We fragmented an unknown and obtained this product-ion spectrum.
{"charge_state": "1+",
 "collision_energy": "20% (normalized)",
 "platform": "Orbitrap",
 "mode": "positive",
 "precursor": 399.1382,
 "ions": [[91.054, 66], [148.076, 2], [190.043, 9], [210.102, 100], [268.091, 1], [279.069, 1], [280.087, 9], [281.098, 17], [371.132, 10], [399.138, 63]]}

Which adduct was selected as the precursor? [M+H]+. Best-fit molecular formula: C22H18N6S. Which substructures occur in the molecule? thioether; benzene ring. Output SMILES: c1ccc(CSc2nnc(Cn3nnc4ccccc43)n2-c2ccccc2)cc1.
